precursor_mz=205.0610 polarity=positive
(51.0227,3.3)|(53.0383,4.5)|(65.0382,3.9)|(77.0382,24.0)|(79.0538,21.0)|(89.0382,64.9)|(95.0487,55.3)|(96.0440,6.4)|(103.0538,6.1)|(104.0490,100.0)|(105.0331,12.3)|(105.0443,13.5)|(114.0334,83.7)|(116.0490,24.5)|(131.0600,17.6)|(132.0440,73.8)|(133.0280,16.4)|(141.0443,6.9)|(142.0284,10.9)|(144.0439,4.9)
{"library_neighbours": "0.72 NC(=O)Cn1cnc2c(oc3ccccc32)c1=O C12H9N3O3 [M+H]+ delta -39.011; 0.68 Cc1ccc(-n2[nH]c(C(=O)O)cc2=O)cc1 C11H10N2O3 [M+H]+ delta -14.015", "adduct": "[M+H]+", "neutral_mass": "204.0535", "formula": "C10H8N2O3", "fragments": "132.0440 C8H6NO+, 116.0490 C8H6N+, 114.0334 C8H4N+, 104.0490 C7H6N+, 89.0382 C7H5+", "name": "5-oxo-4-phenyl-4,5-dihydro-1H-pyrazole-3-carboxylic acid", "smiles": "O=C(O)C1=NNC(=O)C1c1ccccc1", "instrument": "Orbitrap ID-X", "collision_energy": "NCE 60%"}
